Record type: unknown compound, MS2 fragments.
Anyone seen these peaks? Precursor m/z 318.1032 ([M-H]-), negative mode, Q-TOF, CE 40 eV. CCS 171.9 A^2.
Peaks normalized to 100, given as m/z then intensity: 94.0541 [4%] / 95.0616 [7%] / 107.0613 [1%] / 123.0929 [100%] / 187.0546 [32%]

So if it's [M-H]-, the molecule itself is 318.1032 + 1.0073 = 319.1105 Da.
Mass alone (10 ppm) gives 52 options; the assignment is C14H17N5O2S, error +0.6 ppm, RDBE 9.
MS2 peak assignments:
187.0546 C7H11N2O2S-, loss of C7H5N3
123.0929 C7H11N2-, loss of C7H5N3O2S
95.0616 C5H7N2-, loss of C9H9N3O2S
94.0541 C5H6N2-, loss of C9H10N3O2S
The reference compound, CCn1nc(C)c(S(=O)(=O)Nc2cnn3ccccc23)c1C, has the formula C14H17N5O2S.
